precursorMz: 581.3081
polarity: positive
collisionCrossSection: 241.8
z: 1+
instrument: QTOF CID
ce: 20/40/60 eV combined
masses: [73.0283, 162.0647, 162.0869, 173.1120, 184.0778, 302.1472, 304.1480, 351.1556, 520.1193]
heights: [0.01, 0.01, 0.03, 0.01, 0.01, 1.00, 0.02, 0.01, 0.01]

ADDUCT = [2M+Na]+
FORMULA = C14H21N3O3
PRECURSOR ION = C28H42N6NaO6+
NAME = 2-(1-ethyl-1H-pyrazole-4-amido)cycloheptane-1-carboxylic acid
SMILES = CCn1cc(C(=O)NC2CCCCCC2C(=O)O)cn1
